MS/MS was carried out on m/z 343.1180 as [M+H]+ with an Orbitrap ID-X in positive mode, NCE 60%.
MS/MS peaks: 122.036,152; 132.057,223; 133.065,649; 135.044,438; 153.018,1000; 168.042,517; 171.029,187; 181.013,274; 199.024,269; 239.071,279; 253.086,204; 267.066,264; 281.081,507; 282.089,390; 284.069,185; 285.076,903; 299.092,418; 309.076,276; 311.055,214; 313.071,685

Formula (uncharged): C19H18O6
Identify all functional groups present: methoxy, benzene ring
What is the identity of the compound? Scutellarein tetramethyl ether
Predicted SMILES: c1(OC)c(OC)cc2oc(-c3ccc(OC)cc3)cc(=O)c2c1OC
